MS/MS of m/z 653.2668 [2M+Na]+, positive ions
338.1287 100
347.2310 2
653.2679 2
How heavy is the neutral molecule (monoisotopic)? 315.1383
What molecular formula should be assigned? C17H18FN3O2
Note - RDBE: 10
Which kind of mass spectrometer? Bruker timsTOF Pro 2
Collision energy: stepped 20/40/60 eV
CCS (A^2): 257.7
